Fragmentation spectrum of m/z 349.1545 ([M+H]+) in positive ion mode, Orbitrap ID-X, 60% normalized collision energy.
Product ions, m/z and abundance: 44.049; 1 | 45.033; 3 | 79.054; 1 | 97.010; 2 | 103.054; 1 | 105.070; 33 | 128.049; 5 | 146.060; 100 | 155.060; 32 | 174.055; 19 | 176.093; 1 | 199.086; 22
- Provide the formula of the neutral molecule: C21H20N2O3
- Structure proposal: Cc1ccc(CC(=O)OCCNC(=O)c2ccc3ccccc3n2)cc1
- Chemical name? 2-[(2-quinolinylcarbonyl)amino]ethyl (4-methylphenyl)acetate
